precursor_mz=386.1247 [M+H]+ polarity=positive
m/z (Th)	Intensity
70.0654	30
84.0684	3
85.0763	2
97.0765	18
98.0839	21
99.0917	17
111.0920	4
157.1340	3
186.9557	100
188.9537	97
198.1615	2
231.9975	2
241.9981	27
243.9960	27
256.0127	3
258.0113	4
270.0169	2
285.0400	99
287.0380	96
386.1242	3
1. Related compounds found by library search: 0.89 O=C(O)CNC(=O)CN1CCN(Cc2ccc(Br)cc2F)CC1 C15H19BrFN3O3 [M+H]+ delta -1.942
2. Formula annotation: C17H25BrFN3O
3. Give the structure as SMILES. CCC(C)NC(=O)CN1CCN(Cc2ccc(Br)cc2F)CC1
4. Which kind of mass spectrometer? Bruker timsTOF Pro 2
5. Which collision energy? 40 eV
6. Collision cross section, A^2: 184.2
